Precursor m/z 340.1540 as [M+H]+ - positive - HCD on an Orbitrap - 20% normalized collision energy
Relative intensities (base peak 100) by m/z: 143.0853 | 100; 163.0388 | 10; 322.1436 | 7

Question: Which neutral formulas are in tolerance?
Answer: C20H21NO4 (-1.0 ppm), C13H18FN7O3 (+3.6 ppm), C14H27Cl2N3O2 (-3.9 ppm), C13H18F5N5 (-4.5 ppm); 26 CHNOPSFCl formulas within 5 ppm
Question: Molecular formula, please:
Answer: C20H21NO4
Question: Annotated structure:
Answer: COC(=O)c1ccc(C(=O)NCC2(O)CCc3ccccc3C2)cc1
